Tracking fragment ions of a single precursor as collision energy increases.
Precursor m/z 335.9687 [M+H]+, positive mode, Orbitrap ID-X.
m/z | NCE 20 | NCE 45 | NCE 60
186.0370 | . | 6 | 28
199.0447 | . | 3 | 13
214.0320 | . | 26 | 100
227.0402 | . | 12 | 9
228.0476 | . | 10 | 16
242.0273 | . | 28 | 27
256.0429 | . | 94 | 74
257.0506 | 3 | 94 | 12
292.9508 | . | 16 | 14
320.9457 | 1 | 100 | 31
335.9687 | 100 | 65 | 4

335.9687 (C14H11BrNO2S+) dominates at low energy and 214.0320 (C12H8NOS+) at high energy.
Identify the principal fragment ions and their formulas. 320.9457 C13H8BrNO2S+, 292.9508 C12H8BrNOS+, 257.0506 C14H11NO2S+, 256.0429 C14H10NO2S+, 242.0273 C13H8NO2S+, 228.0476 C13H10NOS+, 227.0402 C13H9NOS+, 214.0320 C12H8NOS+
What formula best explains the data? C14H10BrNO2S
Proposed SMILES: COc1cc(-c2nc3ccccc3s2)cc(Br)c1O
Name: 4-(1,3-benzothiazol-2-yl)-2-bromo-6-methoxyphenol
